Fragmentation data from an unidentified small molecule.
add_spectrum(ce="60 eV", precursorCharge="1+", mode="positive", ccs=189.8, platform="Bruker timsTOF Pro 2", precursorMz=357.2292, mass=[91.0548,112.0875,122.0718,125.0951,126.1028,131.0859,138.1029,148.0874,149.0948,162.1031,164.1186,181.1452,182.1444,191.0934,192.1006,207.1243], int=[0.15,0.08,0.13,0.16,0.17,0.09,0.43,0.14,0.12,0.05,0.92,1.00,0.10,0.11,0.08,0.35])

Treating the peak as [M+H]+ leaves a neutral of 357.2292 - 1.0073 = 356.2219 Da.
Elemental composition C20H28N4O2 (+2.0 ppm, RDBE 9), picked from 35 formulas within 10 ppm.
Formulas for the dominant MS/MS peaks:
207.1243 C10H15N4O+, loss of C10H14O
181.1452 C9H17N4+, loss of C11H12O2
164.1186 C9H14N3+, loss of C11H15NO2
138.1029 C7H12N3+, loss of C13H17NO2
126.1028 C6H12N3+, loss of C14H17NO2
Suggested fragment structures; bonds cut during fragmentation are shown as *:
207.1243 *C(=O)NC1CCc2nc(C(C)C)nn2C1
181.1452 *NC1CCc2nc(C(C)C)nn2C1
164.1186 *C1CCc2nc(C(C)C)nn2C1
Conclusion: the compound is CC(C)c1nc2n(n1)CC(NC(=O)C(C)(O)C(C)c1ccccc1)CC2, formula C20H28N4O2.
WARNING: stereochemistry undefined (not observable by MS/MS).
